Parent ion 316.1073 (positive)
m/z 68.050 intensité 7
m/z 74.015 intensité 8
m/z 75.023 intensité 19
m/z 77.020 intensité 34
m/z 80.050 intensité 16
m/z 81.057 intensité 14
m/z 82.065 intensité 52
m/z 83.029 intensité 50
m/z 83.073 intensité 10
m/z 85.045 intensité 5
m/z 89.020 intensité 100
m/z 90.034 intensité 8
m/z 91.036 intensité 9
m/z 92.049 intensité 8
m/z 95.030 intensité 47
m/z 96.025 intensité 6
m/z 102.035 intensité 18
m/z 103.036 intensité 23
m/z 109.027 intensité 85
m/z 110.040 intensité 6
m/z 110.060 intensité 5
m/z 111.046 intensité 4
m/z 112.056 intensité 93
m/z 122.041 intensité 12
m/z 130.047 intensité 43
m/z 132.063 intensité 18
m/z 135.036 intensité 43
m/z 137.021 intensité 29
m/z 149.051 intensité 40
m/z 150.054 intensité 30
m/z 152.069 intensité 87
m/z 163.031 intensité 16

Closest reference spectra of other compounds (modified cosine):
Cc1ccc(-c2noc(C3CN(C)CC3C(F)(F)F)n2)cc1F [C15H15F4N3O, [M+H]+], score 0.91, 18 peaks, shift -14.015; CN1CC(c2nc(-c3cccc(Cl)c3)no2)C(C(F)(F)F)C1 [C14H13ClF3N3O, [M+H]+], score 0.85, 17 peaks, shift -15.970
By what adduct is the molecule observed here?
[M+H]+
Possible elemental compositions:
C16H17ClF3N (-0.4 ppm), C10H19ClFN3O5 (+0.9 ppm), C14H13F4N3O (+1.7 ppm), C8H15F2N5O6 (+3.1 ppm), C8H18FN5O5S (-3.9 ppm); 49 CHNOPSFCl formulas within 10 ppm
Suggest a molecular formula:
C14H13F4N3O
Fragment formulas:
152.069 C6H9F3N+; 150.054 C6H7F3N+; 149.051 C8H6FN2+; 135.036 C7H4FN2+; 109.027 C4H4F3+; 89.020 C4H3F2+; 82.065 C5H8N+; 77.020 C3H3F2+
SMILES:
CN1CC(c2nc(-c3ccccc3F)no2)C(C(F)(F)F)C1
Instrument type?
Bruker timsTOF Pro 2
Collision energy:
60 eV
CCS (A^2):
166.4
